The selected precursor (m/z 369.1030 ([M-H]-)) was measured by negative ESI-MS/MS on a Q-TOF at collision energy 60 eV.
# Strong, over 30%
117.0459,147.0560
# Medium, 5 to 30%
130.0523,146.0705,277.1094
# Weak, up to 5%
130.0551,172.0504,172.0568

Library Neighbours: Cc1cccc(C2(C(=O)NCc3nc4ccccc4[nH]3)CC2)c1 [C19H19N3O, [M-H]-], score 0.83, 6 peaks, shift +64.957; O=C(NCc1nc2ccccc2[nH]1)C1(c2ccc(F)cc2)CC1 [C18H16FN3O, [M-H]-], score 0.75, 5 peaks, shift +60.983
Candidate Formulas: C18H18N4O3S (+0.9 ppm), C16H20FN2O5P (+2.4 ppm), C14H26O7S2 (-4.6 ppm); 124 CHNOPSFCl formulas within 10 ppm
Formula: C18H18N4O3S
Precursor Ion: C18H17N4O3S-
Smiles: O=C(NCc1nc2ccccc2[nH]1)c1ccc(N2CCCS2(=O)=O)cc1
